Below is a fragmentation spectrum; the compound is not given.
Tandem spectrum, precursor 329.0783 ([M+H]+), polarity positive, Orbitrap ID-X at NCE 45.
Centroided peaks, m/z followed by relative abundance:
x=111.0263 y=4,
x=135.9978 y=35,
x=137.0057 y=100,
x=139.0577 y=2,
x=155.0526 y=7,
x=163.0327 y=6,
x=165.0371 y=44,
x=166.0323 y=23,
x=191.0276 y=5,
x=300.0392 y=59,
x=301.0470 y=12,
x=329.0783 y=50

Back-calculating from [M+H]+, 329.0783 - 1.0073 yields a neutral mass of 328.0710 Da.
How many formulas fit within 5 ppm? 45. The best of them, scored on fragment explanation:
C12H19F2O4PS +0.2 ppm, 89%
C11H15F3N2O4S +1.7 ppm, 98%
C17H16N2OS2 +1.9 ppm, 100%
C16H18ClFO2S +3.1 ppm, 90%
Fragment-based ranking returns C17H16N2OS2; error = +1.9 ppm, RDBE = 11.
Peak-by-peak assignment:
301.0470 C15H13N2OS2+, loss of ethylene (C2H4)
300.0392 C15H12N2OS2+, loss of C2H5
166.0323 C8H8NOS+, loss of C9H9NS
165.0371 C9H9OS+, loss of C8H8N2S
163.0327 C8H7N2S+, loss of C9H10OS
137.0057 C7H5OS+, loss of C10H12N2S
135.9978 C7H4OS+, loss of C10H13N2S
These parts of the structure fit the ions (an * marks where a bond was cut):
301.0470 *Sc1cccc(C(=O)Nc2ccc3nc(C)sc3c2)c1
300.0392 *Sc1cccc(C(=O)Nc2ccc3nc(C)sc3c2)c1
166.0323 *CSc1cccc(C(=O)N*)c1
165.0371 *C(=O)c1cccc(SCC)c1
Solution: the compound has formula C17H16N2OS2 and SMILES CCSc1cccc(C(=O)Nc2ccc3nc(C)sc3c2)c1.
